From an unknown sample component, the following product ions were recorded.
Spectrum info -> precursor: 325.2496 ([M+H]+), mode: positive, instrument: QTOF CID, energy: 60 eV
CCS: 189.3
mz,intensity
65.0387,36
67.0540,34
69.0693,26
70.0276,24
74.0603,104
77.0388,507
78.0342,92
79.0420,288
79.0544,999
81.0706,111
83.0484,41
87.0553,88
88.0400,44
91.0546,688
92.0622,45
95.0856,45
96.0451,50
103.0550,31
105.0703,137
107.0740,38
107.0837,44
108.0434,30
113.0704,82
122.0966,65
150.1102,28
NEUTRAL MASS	324.2413
PRECURSOR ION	C18H33N2O3+
FRAGMENTS	105.0703 C8H9+, 91.0546 C7H7+, 81.0706 C6H9+, 79.0544 C6H7+, 79.0420 C5H5N+, 78.0342 C5H4N+, 77.0388 C6H5+, 74.0603 C3H8NO+
FORMULA	C18H32N2O3
RDBE	4
NAME	1-[2-(cycloheptyloxy)ethyl]-3-(2-cyclopropyloxan-4-yl)urea
SMILES	O=C(NCCOC1CCCCCC1)NC1CCOC(C2CC2)C1
